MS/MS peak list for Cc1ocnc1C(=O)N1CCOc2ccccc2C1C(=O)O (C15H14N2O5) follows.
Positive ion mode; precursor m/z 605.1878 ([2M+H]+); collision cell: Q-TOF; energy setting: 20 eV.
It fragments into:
153.0673 67
257.0925 140
285.0879 119
303.0981 999
Collision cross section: 232.2
